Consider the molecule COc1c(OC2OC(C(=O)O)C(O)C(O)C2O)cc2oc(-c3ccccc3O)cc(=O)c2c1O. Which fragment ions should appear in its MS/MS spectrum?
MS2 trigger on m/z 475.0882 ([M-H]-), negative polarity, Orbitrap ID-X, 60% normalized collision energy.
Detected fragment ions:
- strong, over 30%: 110.001 / 165.991 / 284.031
- medium, 5 to 30%: 59.014 / 71.014 / 85.029 / 137.996 / 212.047
